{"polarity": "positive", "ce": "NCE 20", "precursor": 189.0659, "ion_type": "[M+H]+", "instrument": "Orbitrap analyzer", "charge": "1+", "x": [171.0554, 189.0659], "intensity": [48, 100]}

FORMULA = C10H8N2O2
FRAGMENTS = 171.0554 C10H7N2O+
RDBE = 8
SMILES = c1cccc2ncc(C(=O)O)c(N)c12
NAME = 4-aminoquinoline-3-carboxylic Acid
